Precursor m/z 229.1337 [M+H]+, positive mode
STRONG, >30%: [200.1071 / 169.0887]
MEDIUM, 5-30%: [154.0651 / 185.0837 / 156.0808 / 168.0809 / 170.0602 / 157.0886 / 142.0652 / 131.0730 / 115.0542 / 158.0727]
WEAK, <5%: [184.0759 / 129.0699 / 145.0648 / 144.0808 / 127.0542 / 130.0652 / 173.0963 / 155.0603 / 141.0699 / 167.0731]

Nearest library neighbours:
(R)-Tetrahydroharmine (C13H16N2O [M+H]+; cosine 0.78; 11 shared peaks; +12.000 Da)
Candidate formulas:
C6H18ClFN6 (-0.6 ppm), C14H16N2O (+0.7 ppm), C11H17FN2O2 (-4.3 ppm)
Assigned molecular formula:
C14H16N2O
What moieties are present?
methoxy; secondary amine; benzene ring; indole
What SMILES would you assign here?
c12ccc(OC)cc1c(C1=CCNCC1)c[nH]2
Which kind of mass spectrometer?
Orbitrap ID-X, MSn scans merged into one pseudo-MS2
Which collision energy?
merged NCE 15/20/40/60
